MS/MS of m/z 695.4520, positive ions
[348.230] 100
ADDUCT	[2M+H]+
NEUTRAL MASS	347.2209
FORMULA	C19H29N3O3
FRAGMENTS	348.230 C19H30N3O3+
INSTRUMENT	Bruker timsTOF Pro 2
COLLISION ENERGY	20 eV
CCS	264.2
